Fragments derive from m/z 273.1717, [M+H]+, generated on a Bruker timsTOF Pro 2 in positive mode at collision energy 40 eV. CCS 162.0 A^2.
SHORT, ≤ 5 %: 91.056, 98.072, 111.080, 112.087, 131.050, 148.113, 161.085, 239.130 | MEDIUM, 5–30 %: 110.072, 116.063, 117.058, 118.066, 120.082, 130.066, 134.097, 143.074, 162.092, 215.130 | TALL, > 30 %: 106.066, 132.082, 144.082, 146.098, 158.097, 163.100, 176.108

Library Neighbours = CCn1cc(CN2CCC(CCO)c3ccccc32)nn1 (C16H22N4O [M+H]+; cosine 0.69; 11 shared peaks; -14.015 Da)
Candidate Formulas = C15H20N4O (+2.6 ppm), C15H28S2 (+4.3 ppm), C9H22F2N4O3 (-5.8 ppm); 11 CHNOPSFCl formulas within 10 ppm
Formula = C15H20N4O
Fragments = 176.108 C11H14NO+; 163.100 C8H11N4+; 144.082 C10H10N+; 132.082 C9H10N+; 106.066 C7H8N+
Rdbe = 8
Smiles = CCc1nc(CN2CC(CO)Cc3ccccc32)n[nH]1
